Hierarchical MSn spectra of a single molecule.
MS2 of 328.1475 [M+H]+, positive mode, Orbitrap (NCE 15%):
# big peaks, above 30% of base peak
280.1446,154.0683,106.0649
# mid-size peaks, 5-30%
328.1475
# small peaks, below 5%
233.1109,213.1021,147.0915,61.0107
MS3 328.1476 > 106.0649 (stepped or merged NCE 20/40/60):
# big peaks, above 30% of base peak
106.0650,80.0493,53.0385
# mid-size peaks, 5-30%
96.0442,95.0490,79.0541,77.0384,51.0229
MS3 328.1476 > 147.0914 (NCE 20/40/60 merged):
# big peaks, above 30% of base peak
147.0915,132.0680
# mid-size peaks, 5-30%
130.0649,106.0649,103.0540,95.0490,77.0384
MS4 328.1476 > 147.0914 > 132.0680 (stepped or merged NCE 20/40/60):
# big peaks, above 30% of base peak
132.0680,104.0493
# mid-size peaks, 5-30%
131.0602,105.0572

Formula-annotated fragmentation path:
C18H22N3OS+ -(C11H14N2OS)-> C7H8N+
C18H22N3OS+ -(C9H11NOS)-> C9H11N2+ -(CH3)-> C8H8N2+
Empirical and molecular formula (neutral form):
C18H21N3OS
Structure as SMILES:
CSCCC(C(=O)Nc1ccc2c(ccn2C)c1)n1cccc1
